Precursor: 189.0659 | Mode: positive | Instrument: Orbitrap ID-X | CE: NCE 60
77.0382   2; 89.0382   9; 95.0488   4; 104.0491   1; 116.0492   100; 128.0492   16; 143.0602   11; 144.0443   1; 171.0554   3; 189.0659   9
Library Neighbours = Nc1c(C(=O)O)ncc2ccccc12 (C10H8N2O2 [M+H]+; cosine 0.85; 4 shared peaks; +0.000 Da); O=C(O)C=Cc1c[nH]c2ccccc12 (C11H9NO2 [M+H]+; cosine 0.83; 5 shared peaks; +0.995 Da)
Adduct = [M+H]+
Candidate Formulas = C10H8N2O2 (+0.2 ppm), C7H12ClF3 (+3.5 ppm), C5H11F3N2S (-4.7 ppm), C5H9ClN6 (+4.8 ppm)
Formula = C10H8N2O2
Groups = carboxylic acid; benzene ring; imidazole
Smiles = O=C(O)c1cnc(-c2ccccc2)[nH]1
